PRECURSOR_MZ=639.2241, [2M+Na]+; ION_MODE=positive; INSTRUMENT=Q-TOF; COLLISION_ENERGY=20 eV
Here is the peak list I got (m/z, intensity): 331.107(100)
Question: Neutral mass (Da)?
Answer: 308.1172
Question: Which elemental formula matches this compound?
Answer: C15H17FN2O4
